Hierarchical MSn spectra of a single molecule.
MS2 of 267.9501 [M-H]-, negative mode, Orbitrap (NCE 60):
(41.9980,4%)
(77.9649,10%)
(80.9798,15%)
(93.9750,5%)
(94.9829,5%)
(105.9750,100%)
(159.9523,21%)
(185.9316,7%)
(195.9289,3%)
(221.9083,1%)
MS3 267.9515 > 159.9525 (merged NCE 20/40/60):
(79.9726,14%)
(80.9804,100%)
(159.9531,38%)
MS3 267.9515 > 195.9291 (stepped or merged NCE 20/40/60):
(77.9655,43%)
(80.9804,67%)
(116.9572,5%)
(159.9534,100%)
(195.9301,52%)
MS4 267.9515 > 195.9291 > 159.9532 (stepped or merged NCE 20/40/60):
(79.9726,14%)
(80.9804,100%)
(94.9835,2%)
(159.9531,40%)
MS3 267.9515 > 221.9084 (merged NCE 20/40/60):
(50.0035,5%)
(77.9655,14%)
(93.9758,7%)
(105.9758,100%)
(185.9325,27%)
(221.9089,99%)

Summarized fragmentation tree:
C7H7ClNO4S2- -(C3H5ClO2)-> C4H2NO2S2-
C7H7ClNO4S2- -(C3H4O2)-> C4H3ClNO2S2- -(ClH)-> C4H2NO2S2-
C7H7ClNO4S2- -(C2H6O)-> C5HClNO3S2-
1. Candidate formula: C7H8ClNO4S2
2. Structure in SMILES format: CCOC(=O)NS(=O)(=O)c1ccc(Cl)s1
